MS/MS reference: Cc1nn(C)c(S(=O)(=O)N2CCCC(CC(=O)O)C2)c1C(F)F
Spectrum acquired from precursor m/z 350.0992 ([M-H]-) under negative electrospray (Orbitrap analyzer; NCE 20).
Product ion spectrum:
```text
- 145.0578   4
- 209.0197   5
- 306.1090   10
- 350.0988   100
```
